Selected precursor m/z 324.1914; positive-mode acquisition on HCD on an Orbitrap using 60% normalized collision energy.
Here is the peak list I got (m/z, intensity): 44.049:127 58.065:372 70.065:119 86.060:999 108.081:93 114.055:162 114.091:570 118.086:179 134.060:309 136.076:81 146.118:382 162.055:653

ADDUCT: [M+H]+
FRAGMENTS: 162.055 C9H8NO2+, 114.091 C6H12NO+, 86.060 C4H8NO+
FORMULA: C16H25N3O4
RDBE: 6
SMILES: c1(C)[nH]c(C(=O)N2CCOCC2CCOC)c(CC)c1C(N)=O
